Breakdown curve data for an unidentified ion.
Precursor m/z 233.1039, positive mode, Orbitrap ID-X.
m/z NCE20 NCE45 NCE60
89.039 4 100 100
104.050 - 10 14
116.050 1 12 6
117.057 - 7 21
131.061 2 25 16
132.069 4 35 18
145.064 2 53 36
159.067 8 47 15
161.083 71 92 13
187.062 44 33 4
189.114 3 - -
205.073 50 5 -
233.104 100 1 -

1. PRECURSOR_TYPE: [M+H]+
2. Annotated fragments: 205.073 C9H9N4O2+, 187.062 C9H7N4O+, 161.083 C8H9N4+, 159.067 C8H7N4+, 131.061 C8H7N2+
3. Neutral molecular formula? C11H12N4O2
4. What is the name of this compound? todralazine
5. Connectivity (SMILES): CCOC(=O)NNc1nncc2ccccc12
